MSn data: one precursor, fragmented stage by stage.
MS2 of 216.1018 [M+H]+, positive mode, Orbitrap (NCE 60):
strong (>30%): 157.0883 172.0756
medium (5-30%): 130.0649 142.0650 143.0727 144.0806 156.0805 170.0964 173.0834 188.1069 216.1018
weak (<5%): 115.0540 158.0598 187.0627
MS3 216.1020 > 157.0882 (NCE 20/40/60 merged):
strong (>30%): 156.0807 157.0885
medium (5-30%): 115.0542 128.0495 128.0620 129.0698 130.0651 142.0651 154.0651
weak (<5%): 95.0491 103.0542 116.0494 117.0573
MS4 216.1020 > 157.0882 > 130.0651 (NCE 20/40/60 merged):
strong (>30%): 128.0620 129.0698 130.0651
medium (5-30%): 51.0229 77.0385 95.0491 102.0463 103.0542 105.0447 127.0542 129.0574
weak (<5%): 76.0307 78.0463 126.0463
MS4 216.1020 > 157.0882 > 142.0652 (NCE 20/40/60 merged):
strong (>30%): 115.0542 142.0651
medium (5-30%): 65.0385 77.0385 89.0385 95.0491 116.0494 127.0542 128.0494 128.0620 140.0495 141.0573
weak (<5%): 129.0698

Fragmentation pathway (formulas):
C13H14NO2+ -(C2H3O2)-> C11H11N+ -(C2H3)-> C9H8N+
C13H14NO2+ -(C2H3O2)-> C11H11N+ -(CH3)-> C10H8N+
Which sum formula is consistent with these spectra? C13H13NO2. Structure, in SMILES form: CCc1c(C)nc2ccccc2c1C(=O)O.
